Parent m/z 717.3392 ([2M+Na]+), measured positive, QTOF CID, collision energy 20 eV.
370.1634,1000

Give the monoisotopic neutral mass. 347.1746
Based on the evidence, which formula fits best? C20H21N5O
Proposed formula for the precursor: C40H42N10NaO2+
